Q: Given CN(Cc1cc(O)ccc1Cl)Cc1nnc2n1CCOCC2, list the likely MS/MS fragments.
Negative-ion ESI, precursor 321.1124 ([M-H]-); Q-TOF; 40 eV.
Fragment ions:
96.057;2% = C4H6N3- | 134.061;8% = C8H8NO- | 140.004;32% | 141.011;11% = C7H6ClO- | 168.023;11% = C8H7ClNO- | 170.038;100% = C8H9ClNO- | 182.037;2% = C9H9ClNO- | 229.110;16% = C12H13N4O- | 241.110;12% = C13H13N4O- | 265.086;3% = C12H14ClN4O- | 291.102;12% = C14H16ClN4O-
